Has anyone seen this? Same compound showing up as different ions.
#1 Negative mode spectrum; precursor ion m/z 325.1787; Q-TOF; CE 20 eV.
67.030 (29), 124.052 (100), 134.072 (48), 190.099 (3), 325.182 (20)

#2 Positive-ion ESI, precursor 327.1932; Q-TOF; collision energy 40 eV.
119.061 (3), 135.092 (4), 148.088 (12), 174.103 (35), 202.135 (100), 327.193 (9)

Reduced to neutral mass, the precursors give 326.1860 from 325.1787 as [M-H]-, 326.1859 from 327.1932 as [M+H]+.
Question: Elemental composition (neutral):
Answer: C17H22N6O
Question: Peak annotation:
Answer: from the [M-H]- precursor, 190.099 C10H12N3O-; 134.072 C7H8N3-; 124.052 C5H6N3O-; 67.030 C3H3N2-
Question: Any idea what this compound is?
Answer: 1-[1-(2-cyclopropylpyrimidin-4-yl)piperidin-3-yl]-N-methyl-1H-pyrazole-3-carboxamide
Question: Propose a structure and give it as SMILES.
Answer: CNC(=O)c1ccn(C2CCCN(c3ccnc(C4CC4)n3)C2)n1
